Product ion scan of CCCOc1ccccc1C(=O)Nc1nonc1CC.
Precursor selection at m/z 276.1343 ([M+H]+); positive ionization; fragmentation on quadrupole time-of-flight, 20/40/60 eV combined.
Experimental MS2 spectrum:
big peaks [>30%]:
107.0498 [C7H7O+] 121.0294 [C7H5O2+] 163.0764 [C10H11O2+]
mid-size peaks [5-30%]:
91.0547 [C7H7+] 93.0340 [C6H5O+] 119.0499 [C8H7O+] 135.0814 [C9H11O+] 145.0658 [C10H9O+]
small peaks [<5%]:
77.0395 [C6H5+] 133.0655 [C9H9O+] 234.0880 [C11H12N3O3+]
CCS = 158.2
